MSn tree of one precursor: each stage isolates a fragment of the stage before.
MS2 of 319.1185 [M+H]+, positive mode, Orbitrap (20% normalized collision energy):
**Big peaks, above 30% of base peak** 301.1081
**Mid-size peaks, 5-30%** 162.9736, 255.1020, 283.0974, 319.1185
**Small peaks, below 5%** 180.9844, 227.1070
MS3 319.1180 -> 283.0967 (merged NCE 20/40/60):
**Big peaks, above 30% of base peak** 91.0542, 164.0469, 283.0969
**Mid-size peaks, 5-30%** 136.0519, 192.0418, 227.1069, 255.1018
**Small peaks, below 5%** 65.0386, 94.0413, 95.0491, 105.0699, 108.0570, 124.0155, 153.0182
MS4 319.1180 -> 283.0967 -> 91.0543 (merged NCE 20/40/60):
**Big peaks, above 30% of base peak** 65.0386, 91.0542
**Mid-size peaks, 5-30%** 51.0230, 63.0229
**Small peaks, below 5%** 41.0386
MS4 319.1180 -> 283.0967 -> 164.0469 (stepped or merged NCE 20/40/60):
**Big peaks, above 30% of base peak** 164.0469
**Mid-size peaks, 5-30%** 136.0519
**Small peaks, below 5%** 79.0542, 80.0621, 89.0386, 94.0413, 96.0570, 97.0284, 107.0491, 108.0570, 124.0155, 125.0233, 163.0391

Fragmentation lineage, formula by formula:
C17H19O6+ -(H4O2)-> C17H15O4+ -(C10H8O4)-> C7H7+
C17H19O6+ -(H4O2)-> C17H15O4+ -(C8H7O)-> C9H8O3+
{"formula": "C17H18O6", "smiles": "O=c1cc(CCc2ccccc2)oc2c1C(O)C(O)C(O)C2O", "name": "Agarotetrol"}
